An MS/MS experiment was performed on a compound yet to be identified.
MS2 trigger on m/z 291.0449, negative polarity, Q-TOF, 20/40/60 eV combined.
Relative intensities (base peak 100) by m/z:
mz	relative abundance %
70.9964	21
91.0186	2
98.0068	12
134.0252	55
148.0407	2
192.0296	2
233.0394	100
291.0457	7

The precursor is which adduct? [M-H]-
Determine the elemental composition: C13H12N2O4S
Structure, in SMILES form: C(=O)(Nc1cccc(OCC(=O)O)c1)c1scnc1C
